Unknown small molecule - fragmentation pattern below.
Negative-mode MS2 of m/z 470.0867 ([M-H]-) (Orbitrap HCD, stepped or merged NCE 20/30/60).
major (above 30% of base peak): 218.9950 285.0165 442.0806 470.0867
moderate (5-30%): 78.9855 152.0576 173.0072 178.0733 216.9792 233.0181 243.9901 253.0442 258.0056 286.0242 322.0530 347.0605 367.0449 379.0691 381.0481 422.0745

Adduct [M-H]- -> M = 470.0867 + 1.0073 = 471.0940 Da
Candidates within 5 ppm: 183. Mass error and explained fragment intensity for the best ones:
C11H15F6N7O7 +0.6 ppm, 96%
C15H19F2N3O12 +0.6 ppm, 94%
C17H19F2N7O3S2 -4.1 ppm, 100%
Evidence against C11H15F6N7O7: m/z 78.9855 is matched only by CH3O2S- from C17H19F2N7O3S2.
Going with C17H19F2N7O3S2 here - most fragments fit it, -4.1 ppm off, RDBE 11.
Going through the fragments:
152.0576 C5H6N5O-, loss of C12H12F2N2O2S2
78.9855 CH3O2S-, loss of C16H15F2N7OS
Cleaved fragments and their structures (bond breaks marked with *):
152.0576 *Cn1nnc(CCNC(*)=O)n1
78.9855 *S(C)(=O)=O
Assigned: NVP-QAV-572 / C17H19F2N7O3S2 / Cc1nc(NC(=O)NCCc2nnn(CCF)n2)sc1-c1ccc(S(C)(=O)=O)c(F)c1
